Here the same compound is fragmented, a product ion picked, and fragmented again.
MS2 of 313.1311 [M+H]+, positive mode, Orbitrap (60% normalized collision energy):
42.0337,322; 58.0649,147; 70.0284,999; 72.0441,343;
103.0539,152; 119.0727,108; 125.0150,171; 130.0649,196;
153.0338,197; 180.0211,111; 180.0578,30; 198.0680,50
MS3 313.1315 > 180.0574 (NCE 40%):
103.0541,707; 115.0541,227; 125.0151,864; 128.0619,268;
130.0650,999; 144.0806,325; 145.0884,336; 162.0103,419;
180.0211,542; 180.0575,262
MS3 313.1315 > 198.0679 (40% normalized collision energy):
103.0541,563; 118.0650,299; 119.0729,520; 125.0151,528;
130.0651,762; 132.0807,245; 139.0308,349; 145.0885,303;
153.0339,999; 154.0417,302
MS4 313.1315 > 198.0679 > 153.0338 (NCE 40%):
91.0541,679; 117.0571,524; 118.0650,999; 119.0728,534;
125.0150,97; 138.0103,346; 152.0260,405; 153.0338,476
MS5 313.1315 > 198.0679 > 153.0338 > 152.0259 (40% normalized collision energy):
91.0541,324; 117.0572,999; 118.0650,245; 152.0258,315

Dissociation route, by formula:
C15H22ClN2O3+ -(C5H11NO3)-> C10H11ClN+
C15H22ClN2O3+ -(C5H9NO2)-> C10H13ClNO+ -(C2H5O)-> C8H8ClN+ -(H)-> C8H7ClN+
{"formula": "C15H21ClN2O3", "smiles": "COCC(C)NC(=O)N1CCOC(c2ccc(Cl)cc2)C1"}
